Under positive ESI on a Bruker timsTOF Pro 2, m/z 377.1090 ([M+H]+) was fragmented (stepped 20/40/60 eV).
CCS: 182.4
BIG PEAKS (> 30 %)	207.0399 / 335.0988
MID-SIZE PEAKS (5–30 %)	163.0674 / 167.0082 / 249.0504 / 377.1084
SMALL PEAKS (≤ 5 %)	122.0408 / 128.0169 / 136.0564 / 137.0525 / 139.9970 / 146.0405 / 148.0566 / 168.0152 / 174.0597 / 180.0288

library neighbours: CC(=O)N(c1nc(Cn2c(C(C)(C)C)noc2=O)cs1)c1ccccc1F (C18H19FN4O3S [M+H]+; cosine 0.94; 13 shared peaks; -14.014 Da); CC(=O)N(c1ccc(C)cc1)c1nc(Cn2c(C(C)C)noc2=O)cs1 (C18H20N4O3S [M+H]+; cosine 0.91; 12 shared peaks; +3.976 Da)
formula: C17H17FN4O3S
fragments: 335.0988 C15H16FN4O2S+, 249.0504 C12H10FN2OS+, 207.0399 C10H8FN2S+
rdbe: 11
smiles: CC(=O)N(c1ccc(F)cc1)c1nc(Cn2c(C(C)C)noc2=O)cs1
